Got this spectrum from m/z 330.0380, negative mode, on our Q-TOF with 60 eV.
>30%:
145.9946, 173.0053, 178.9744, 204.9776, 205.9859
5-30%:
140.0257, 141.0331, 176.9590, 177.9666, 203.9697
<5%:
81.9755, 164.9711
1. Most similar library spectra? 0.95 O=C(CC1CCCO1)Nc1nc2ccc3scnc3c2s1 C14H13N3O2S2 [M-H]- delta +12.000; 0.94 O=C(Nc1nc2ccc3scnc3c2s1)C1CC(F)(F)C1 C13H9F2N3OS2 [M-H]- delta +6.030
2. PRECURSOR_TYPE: [M-H]-
3. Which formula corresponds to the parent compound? C15H13N3O2S2
4. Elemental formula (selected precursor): C15H12N3O2S2-
5. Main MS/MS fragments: 205.9859 C8H4N3S2-, 203.9697 C8H2N3S2-
6. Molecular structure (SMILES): c1cc2scnc2c2sc(NC(=O)C3CCOC3C=C)nc12
